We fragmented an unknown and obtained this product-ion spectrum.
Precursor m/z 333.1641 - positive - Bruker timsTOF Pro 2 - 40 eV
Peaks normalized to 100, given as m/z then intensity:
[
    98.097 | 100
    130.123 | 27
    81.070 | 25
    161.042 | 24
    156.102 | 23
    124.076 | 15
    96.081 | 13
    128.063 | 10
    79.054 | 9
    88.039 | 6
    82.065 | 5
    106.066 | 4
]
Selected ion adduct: [M+H]+
Computed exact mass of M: 332.1558
Looking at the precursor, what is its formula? C18H25N2O2S+
Which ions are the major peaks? 161.042 C10H9S+, 156.102 C8H14NO2+, 130.123 C7H16NO+, 124.076 C7H10NO+, 98.097 C6H12N+, 96.081 C6H10N+, 81.070 C6H9+, 79.054 C6H7+
Annotate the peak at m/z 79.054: C6H7+
Which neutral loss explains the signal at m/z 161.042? C8H16N2O2
Top-ranked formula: C18H24N2O2S
Double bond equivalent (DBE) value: 8
Moieties: methoxy, urea, benzene ring, piperidine, thiophene
Structural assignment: COCC1CCN(C(=O)NCCc2csc3ccccc23)CC1
